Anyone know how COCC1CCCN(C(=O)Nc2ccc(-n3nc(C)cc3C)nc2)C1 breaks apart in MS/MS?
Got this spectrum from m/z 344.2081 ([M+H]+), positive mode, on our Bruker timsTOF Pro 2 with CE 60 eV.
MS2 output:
91.0300 19
119.0248 67
147.0558 18
159.0461 17
171.0560 88
172.0629 98
174.0666 70
215.0935 100
Collision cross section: 188.2
